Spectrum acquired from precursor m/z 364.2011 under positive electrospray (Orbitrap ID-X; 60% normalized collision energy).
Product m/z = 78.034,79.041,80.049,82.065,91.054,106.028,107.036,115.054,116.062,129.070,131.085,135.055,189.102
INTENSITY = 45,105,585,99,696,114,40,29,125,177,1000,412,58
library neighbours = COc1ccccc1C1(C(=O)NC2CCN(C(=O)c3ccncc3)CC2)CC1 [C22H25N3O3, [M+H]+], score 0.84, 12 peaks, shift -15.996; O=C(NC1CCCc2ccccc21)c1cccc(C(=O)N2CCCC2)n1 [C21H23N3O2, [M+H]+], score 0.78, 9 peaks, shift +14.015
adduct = [M+H]+
neutral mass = 363.1947
formula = C22H25N3O2
precursor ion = C22H26N3O2+
fragments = 135.055 C7H7N2O+; 131.085 C10H11+; 129.070 C10H9+; 116.062 C9H8+; 106.028 C6H4NO+; 91.054 C7H7+; 80.049 C5H6N+; 79.041 C5H5N+
groups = amide, benzene ring, pyridine, piperidine
smiles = Cc1ccccc1C1(C(=O)NC2CCN(C(=O)c3ccncc3)CC2)CC1
